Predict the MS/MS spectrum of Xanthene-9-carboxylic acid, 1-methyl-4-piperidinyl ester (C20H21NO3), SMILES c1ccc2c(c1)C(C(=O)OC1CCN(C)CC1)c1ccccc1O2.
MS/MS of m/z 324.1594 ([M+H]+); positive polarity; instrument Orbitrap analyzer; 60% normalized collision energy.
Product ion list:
strong (>30%): 44.0492 98.0960 181.0647
medium (5-30%): 55.0539 70.0647 116.1066
weak (<5%): 42.0336 114.0911
